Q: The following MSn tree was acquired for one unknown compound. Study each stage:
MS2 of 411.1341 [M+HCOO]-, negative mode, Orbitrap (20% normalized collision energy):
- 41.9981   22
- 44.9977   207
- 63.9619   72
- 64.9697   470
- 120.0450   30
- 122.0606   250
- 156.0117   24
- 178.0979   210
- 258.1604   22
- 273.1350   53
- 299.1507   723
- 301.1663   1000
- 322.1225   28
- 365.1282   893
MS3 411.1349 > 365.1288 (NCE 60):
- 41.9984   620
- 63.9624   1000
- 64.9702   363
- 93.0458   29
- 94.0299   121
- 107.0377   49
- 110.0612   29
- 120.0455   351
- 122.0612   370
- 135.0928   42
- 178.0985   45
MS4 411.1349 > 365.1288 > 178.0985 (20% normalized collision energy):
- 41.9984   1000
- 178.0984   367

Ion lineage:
C17H23N4O6S- -(CH2O2)-> C16H21N4O4S- -(C7H9NO3S)-> C9H12N3O-
Elemental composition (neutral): C16H22N4O4S
Structure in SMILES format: CC(C)Nc1ccc(C(=O)N2CC3(C2)C(C(N)=O)CCS3(=O)=O)cn1
